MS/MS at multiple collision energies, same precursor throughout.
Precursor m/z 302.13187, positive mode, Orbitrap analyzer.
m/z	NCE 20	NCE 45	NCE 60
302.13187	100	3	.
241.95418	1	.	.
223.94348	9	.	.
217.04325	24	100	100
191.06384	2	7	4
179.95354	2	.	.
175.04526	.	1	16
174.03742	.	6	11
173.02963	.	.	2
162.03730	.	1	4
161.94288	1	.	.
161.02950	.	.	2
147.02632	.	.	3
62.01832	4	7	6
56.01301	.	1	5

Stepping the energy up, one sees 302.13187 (C16H20N3OS+) lose its lead to 217.04325 (C11H9N2OS+).
Q: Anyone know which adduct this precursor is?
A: [M+H]+
Q: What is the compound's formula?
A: C16H19N3OS
Q: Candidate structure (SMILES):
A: O=C(NCc1cncc(-c2cccs2)c1)NC1CCCC1
